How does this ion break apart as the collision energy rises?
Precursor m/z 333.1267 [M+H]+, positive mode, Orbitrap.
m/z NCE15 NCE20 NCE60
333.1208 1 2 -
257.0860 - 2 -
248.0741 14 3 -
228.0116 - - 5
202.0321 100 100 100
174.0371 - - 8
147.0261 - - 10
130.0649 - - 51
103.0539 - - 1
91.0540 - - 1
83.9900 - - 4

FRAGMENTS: 248.0741 C13H14NO2S+; 202.0321 C11H8NOS+
FORMULA: C17H20N2O3S
SMILES: CCCNC(=O)Nc1cc(-c2ccccc2)sc1C(=O)OCC
